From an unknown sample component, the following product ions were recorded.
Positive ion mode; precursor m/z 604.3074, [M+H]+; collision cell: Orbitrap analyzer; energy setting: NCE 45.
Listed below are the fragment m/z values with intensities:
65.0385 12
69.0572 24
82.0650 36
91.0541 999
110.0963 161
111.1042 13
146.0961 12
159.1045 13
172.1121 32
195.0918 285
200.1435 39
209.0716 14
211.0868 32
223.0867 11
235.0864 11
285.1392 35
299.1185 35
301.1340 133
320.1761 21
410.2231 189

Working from [M+H]+: M = 604.3074 - 1.0073 = 603.3001 Da.
Mass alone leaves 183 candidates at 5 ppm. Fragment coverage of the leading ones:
C32H39ClFN9 0.0 ppm, 99%
C34H42ClF4N3 -0.4 ppm, 99%
C40H37N5O +0.5 ppm, 100%
C32H38F5N5O +0.8 ppm, 91%
Fragment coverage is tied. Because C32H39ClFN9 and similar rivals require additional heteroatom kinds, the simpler C40H37N5O is chosen (+0.5 ppm; RDBE 25).
Fragment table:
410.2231 C27H28N3O+, loss of C13H10N2
301.1340 C20H17N2O+, loss of C20H21N3
299.1185 C20H15N2O+, loss of C20H23N3
285.1392 C20H17N2+, loss of C20H21N3O
211.0868 C13H11N2O+, loss of C27H27N3
195.0918 C13H11N2+, loss of C27H27N3O
110.0963 C7H12N+, loss of C33H26N4O
91.0541 C7H7+, loss of C33H31N5O; benzyl/tropylium
82.0650 C5H8N+, loss of C35H30N4O
Substructures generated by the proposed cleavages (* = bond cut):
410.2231 *C(COc1ccc(-c2nc3ccccc3n2Cc2ccccc2)cc1)C1CCNCC1
301.1340 *Oc1ccc(-c2nc3ccccc3n2Cc2ccccc2)cc1
299.1185 *Oc1ccc(-c2nc3ccccc3n2Cc2ccccc2)cc1
285.1392 *c1ccc(-c2nc3ccccc3n2Cc2ccccc2)cc1
Which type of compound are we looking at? Benzimidazoles / Phenylbenzimidazoles
Best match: Deltarasin (C40H37N5O), SMILES c1ccc(Cn2c(-c3ccc(OCC(C4CCNCC4)n4c(-c5ccccc5)nc5ccccc54)cc3)nc3ccccc32)cc1
